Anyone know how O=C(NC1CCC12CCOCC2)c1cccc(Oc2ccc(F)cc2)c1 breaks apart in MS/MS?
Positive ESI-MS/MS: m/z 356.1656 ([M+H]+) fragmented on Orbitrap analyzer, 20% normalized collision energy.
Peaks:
215.0502	100 <C13H8FO2+>
356.1653	87 <C21H23FNO3+>
232.0768	52 <C13H11FNO2+>
81.0698	34 <C6H9+>
125.0961	26 <C8H13O+>
79.0541	15 <C6H7+>
107.0855	11 <C8H11+>
55.0542	3 <C4H7+>
97.1011	3 <C7H13+>
43.0179	2 <C2H3O+>
95.0855	2 <C7H11+>
